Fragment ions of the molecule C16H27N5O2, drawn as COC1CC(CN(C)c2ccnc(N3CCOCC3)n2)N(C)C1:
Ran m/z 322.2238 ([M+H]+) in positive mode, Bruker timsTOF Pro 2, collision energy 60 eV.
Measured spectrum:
above 30% of base peak: 80.051, 81.058, 82.066, 94.066, 96.082, 128.108, 165.114. 5-30%: 107.048.
